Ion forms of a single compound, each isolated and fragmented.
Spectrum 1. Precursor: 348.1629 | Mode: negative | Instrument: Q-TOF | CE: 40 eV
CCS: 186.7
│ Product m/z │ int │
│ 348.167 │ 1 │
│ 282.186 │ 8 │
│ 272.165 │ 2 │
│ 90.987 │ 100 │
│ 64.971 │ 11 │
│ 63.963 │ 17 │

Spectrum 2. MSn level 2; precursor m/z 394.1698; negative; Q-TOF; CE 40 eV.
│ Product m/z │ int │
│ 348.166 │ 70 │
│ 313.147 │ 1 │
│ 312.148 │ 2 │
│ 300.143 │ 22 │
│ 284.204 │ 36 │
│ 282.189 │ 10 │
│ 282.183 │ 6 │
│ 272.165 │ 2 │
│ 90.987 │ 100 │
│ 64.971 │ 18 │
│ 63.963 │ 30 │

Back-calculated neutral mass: 349.1702 from 348.1629 as [M-H]-, 349.1716 from 394.1698 as [M+HCOO]-.
formula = C19H27NO3S
fragments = from the [M+HCOO]- precursor, 348.166 C19H26NO3S-; 284.204 C19H26NO-; 90.987 C2H3O2S-; 64.971 HO2S-; 63.963 O2S-
smiles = C(NC(=O)C1CCS(=O)(=O)C1)C1(c2ccccc2C)CCCCC1
